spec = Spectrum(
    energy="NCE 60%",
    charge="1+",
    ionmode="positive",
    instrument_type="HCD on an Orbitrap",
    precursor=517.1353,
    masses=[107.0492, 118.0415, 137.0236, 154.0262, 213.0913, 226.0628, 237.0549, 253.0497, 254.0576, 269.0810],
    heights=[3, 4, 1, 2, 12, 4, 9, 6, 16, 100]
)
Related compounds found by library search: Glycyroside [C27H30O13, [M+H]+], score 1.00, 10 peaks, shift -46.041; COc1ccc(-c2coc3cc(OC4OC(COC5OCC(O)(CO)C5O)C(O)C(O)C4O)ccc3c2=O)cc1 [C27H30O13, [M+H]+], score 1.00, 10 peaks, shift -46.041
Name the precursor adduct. [M+H]+
Monoisotopic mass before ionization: 516.1268
Formula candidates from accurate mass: C16H32ClF2N2O8PS (+1.3 ppm), C18H23F2N8O4PS (+2.2 ppm), C25H24O12 (+2.4 ppm), C22H19ClF6N6 (+3.2 ppm); 281 CHNOPSFCl formulas within 5 ppm
Molecular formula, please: C25H24O12
Which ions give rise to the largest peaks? 269.0810 C16H13O4+, 254.0576 C15H10O4+, 237.0549 C15H9O3+
Annotation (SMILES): c12cc(OC3OC(COC(=O)CC(=O)O)C(O)C(O)C3O)ccc1c(=O)c(-c1ccc(OC)cc1)co2
What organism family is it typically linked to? Fabaceae
